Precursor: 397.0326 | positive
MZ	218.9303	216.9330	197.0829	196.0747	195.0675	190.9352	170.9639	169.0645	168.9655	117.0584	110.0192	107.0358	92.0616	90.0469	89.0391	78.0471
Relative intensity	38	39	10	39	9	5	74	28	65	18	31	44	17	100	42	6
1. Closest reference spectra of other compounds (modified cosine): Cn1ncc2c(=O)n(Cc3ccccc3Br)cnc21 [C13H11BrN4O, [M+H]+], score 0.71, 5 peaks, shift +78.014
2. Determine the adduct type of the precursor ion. [M+H]+
3. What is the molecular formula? C15H17BrN4O2S
4. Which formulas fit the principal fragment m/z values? 216.9330 C7H6BrOS+, 168.9655 C7H6Br+, 110.0192 C6H6S+, 107.0358 C4H3N4+, 92.0616 C7H8+, 90.0469 C7H6+, 89.0391 C7H5+
5. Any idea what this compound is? 2-bromo-N-(1-tert-butyl-4-cyano-1H-pyrazol-3-yl)-4-methylbenzene-1-sulfonamide
6. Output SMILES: Cc1ccc(S(=O)(=O)Nc2nn(C(C)(C)C)cc2C#N)c(Br)c1
7. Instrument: Bruker timsTOF Pro 2
8. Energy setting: 60 eV
9. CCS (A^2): 181.2
